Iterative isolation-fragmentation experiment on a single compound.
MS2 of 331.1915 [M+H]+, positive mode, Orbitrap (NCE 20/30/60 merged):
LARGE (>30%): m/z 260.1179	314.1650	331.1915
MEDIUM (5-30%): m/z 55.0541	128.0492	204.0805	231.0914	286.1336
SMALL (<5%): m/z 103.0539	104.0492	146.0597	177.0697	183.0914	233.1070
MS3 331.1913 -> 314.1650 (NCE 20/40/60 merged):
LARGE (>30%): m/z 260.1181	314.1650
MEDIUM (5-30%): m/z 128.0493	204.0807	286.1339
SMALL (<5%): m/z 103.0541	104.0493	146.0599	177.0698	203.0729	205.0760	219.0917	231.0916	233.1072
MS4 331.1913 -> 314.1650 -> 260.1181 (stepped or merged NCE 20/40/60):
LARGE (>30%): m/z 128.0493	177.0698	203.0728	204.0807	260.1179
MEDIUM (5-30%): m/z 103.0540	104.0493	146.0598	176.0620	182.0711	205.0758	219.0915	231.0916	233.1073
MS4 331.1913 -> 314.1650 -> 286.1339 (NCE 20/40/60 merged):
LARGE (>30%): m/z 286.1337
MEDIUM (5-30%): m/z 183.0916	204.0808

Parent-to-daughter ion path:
C21H23N4+ -(H3N)-> C21H20N3+ -(C4H6)-> C17H14N3+
C21H23N4+ -(H3N)-> C21H20N3+ -(C2H4)-> C19H16N3+
formula: C21H22N4
smiles: NC1CCN(c2cnc(-c3ccccc3)c(-c3ccccc3)n2)CC1
name: 1-(5,6-DIPHENYLPYRAZIN-2-YL)PIPERIDIN-4-AMINE
